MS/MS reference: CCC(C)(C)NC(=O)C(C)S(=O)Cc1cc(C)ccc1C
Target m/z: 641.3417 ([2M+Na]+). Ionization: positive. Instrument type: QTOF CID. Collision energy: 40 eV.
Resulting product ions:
164.105,0.09 C8H15NNaO+
191.051,0.07 C9H12NaOS+
213.080,0.74 C8H16NNaO2S+
332.167,1.00 C17H27NNaO2S+
